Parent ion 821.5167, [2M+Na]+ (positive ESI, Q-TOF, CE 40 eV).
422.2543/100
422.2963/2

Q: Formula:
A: C22H33N5O2
